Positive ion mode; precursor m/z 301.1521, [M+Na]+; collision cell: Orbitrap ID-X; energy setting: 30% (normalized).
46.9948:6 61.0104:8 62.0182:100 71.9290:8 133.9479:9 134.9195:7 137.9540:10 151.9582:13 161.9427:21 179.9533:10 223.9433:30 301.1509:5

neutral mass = 278.1630
formula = C15H22N2O3
